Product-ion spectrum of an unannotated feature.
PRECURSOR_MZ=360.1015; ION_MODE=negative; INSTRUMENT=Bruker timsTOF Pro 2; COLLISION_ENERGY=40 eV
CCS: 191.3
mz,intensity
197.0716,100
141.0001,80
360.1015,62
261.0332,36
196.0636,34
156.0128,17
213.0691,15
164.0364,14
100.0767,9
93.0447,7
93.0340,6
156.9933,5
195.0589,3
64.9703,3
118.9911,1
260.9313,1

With [M-H]- as the ion type, we get M = 360.1015 + 1.0073 = 361.1088.
Elemental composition C17H19N3O4S (-2.4 ppm, RDBE 10), picked from 97 formulas within 10 ppm.
Peak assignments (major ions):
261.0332 C12H9N2O3S-, loss of C5H9NO
213.0691 C9H13N2O2S-, loss of C8H5NO2
197.0716 C12H9N2O-, loss of C5H9NO3S
195.0589 C9H11N2OS-, loss of C8H7NO3
156.0128 C6H6NO2S-, loss of C11H12N2O2
141.0001 C6H5O2S-, loss of C11H13N3O2
100.0767 C5H10NO-, loss of C12H8N2O3S
93.0447 C5H5N2-, loss of C12H13NO4S
Compound: O=C(Nc1ccccn1)c1cccc(S(=O)(=O)N2CCCC(O)C2)c1; Formula: C17H19N3O4S
